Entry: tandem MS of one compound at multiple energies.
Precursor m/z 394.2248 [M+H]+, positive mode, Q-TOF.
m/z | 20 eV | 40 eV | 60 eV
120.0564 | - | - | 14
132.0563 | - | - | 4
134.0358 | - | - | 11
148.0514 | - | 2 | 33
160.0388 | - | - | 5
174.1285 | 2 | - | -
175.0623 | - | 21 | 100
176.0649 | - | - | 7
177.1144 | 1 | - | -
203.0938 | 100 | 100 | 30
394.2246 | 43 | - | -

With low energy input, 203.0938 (C10H11N4O+) is the prominent product ion; with high energy input, 175.0623 (C8H7N4O+) is.
Main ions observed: 203.0938 C10H11N4O+, 175.0623 C8H7N4O+, 148.0514 C7H6N3O+, 134.0358 C6H4N3O+, 120.0564 C6H6N3+. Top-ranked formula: C22H27N5O2. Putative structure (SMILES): CCn1cc(C(=O)N2CCC(c3ccccc3)C(CO)C2)c(-c2cnn(C)c2)n1.
